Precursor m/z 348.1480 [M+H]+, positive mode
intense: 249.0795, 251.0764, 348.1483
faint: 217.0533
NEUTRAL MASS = 347.1401
CANDIDATE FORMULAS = C18H22ClN3O2 (+1.9 ppm), C12H24ClF2N3O4 (-4.7 ppm), C15H23ClF5N (-9.2 ppm); 66 CHNOPSFCl formulas within 10 ppm
FORMULA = C18H22ClN3O2
PRECURSOR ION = C18H23ClN3O2+
FRAGMENTS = 249.0795 C13H14ClN2O+; 217.0533 C12H10ClN2+
RDBE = 9
SMILES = COC1CC(C(=O)N2CCCC2)N(Cc2ccc(Cl)cc2C#N)C1
INSTRUMENT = Bruker timsTOF Pro 2
COLLISION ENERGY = 20 eV
CCS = 178.6
